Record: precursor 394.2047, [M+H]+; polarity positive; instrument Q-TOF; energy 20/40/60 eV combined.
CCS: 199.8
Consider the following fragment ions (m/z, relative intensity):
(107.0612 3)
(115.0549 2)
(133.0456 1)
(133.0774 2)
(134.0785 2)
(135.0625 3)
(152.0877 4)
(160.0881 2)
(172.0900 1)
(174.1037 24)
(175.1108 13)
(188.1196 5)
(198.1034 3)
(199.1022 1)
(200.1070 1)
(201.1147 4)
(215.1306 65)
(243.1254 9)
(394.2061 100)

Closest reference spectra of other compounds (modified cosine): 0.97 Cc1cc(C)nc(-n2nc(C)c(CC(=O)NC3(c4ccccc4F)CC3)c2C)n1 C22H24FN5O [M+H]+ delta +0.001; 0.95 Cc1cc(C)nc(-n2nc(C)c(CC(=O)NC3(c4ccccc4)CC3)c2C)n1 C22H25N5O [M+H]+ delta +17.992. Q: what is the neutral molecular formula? C22H24FN5O. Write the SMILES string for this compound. c1ccc(C2(NC(=O)Cc3c(C)nn(-c4nc(C)cc(C)n4)c3C)CC2)cc1F.
